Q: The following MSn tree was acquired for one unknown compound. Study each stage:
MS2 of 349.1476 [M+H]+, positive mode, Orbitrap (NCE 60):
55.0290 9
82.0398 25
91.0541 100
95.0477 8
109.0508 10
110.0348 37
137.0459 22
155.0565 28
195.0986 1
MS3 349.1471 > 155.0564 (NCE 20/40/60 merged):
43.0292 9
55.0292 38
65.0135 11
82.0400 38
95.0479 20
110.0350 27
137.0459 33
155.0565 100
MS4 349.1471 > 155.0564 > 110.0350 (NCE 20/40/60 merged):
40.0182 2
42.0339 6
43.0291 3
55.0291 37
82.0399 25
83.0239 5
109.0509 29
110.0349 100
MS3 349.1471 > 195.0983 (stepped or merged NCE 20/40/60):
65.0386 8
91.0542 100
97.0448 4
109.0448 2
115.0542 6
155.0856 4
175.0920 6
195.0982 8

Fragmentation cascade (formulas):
C17H19F2N4O2+ -(C12H12F2)-> C5H7N4O2+ -(CH3NO)-> C4H4N3O+
C17H19F2N4O2+ -(C5H6N4O2)-> C12H13F2+
1. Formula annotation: C17H18F2N4O2
2. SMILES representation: n1cc(C(=O)NO)cnc1NC1(c2ccccc2)CCC(F)(F)CC1
